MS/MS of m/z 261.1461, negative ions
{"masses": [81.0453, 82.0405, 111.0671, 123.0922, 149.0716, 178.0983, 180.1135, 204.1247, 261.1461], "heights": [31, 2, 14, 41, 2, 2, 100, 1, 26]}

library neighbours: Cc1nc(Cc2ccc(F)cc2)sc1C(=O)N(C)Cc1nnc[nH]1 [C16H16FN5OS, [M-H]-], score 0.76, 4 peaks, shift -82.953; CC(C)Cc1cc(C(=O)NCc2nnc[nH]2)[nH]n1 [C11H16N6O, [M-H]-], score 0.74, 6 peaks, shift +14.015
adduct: [M-H]-
candidate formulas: C7H18F4N6 (+1.8 ppm), C12H18N6O (-3.2 ppm), C14H21F3O (-4.1 ppm); 7 CHNOPSFCl formulas within 5 ppm
formula: C12H18N6O
smiles: C(c1ncn[nH]1)N(C)C(=O)c1cnn(C(C)C)c1C
instrument: Orbitrap ID-X
collision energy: NCE 30%
